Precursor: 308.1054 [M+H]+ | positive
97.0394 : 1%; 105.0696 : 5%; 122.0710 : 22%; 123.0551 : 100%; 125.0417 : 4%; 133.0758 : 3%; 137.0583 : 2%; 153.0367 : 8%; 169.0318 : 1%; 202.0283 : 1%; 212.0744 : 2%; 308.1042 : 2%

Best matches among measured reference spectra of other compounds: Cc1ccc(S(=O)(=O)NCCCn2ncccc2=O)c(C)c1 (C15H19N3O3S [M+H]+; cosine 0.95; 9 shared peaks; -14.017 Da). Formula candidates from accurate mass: C15H10FN7 (-0.2 ppm), C11H21ClF3NOS (-1.1 ppm), C16H18ClNO3 (+2.0 ppm), C14H20ClF2NS (+2.7 ppm), C14H17N3O3S (-3.1 ppm); 24 CHNOPSFCl formulas within 5 ppm. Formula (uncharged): C14H17N3O3S. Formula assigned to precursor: C14H18N3O3S+. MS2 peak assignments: 153.0367 C8H9OS+; 125.0417 C7H9S+; 123.0551 C6H7N2O+; 122.0710 C6H8N3+; 105.0696 C8H9+. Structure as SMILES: Cc1ccc(C)c(S(=O)(=O)NCCn2ncccc2=O)c1. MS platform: Orbitrap ID-X. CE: NCE 30%.
